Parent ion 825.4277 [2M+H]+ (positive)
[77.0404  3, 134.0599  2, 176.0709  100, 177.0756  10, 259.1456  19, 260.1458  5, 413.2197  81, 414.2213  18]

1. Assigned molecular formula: C22H28N4O4
2. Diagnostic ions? 77.0404 = phenyl
3. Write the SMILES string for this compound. CC(=O)Nc1cccc(C(=O)N2CCCCC2c2nnc(C3CCOCC3)o2)c1C
4. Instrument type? Bruker timsTOF Pro 2
5. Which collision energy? 20/40/60 eV combined
6. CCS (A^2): 287.9
